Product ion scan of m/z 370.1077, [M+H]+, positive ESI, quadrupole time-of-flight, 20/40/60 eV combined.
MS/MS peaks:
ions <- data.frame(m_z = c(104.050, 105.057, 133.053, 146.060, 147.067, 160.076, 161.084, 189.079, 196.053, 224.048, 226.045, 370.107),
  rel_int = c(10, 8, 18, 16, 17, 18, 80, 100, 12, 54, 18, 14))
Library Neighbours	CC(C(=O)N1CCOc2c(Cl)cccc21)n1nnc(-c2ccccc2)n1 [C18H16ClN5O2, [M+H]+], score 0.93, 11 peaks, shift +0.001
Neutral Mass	369.0993
Formula	C18H16ClN5O2
Precursor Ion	C18H17ClN5O2+
Groups	amide; benzene ring; aryl chloride
Smiles	CC(C(=O)N1CCOc2ccc(Cl)cc21)n1nnc(-c2ccccc2)n1
